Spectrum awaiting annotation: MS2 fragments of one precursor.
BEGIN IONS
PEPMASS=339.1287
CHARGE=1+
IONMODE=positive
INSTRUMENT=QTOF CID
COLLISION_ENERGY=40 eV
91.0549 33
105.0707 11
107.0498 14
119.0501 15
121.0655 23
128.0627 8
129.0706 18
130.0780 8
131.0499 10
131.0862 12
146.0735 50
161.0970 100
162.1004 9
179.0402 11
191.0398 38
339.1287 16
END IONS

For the [M+H]+ case the neutral comes to 339.1287 - 1.0073 = 338.1214 Da.
Taking C18H18N4OS from the 69 candidates at 10 ppm (+3.8 ppm error, RDBE 12).
Sub-formulas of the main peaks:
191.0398 C8H7N4S+, loss of C10H12O
161.0970 C11H13O+, loss of C7H6N4S
129.0706 C10H9+, loss of C8H10N4OS
121.0655 C8H9O+, loss of C10H10N4S
91.0549 C7H7+, loss of C11H12N4OS; benzyl/tropylium
Structure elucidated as c1(-c2ccccn2)nnc(N2CCCC2c2cccc(OC)c2)s1; its formula is C18H18N4OS.
Stereochemistry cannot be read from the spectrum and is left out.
